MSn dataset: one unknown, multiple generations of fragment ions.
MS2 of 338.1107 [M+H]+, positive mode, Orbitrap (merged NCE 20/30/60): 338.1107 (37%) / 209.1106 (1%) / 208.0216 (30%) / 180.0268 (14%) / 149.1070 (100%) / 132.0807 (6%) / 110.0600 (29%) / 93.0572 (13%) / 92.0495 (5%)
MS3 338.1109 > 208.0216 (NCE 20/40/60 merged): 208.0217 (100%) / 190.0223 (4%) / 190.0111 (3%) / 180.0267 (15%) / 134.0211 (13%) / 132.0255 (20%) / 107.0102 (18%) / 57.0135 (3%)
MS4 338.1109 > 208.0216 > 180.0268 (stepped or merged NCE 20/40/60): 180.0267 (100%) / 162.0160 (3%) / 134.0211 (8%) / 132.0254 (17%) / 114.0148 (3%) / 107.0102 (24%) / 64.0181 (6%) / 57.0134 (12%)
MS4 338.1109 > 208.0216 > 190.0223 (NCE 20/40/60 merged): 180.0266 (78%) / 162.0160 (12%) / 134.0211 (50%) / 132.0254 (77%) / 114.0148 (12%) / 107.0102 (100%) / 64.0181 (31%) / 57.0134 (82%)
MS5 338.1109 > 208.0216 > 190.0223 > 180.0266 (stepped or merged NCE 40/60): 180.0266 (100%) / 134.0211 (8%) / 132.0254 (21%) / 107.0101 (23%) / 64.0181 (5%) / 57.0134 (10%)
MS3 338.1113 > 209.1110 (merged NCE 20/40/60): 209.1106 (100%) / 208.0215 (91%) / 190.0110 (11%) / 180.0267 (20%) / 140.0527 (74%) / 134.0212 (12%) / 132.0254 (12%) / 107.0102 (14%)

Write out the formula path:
C16H15F3N3O2+ -(C6H11FN2)-> C10H4F2NO2+ -(CO)-> C9H4F2NO+
- Empirical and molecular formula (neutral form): C16H14F3N3O2
- Deduced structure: O=C(c1cc(C(F)(F)F)c[nH]c1=O)N(Cc1ccccn1)C1CC1
